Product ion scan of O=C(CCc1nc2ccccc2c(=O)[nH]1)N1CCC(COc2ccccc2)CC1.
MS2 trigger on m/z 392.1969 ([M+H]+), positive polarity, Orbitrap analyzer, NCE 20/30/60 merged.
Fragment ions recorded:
44.0496 (27), 56.0495 (21), 98.0964 (197), 130.0652 (37), 132.0445 (23), 173.0712 (937), 192.1382 (706), 201.0659 (999), 392.1967 (38)
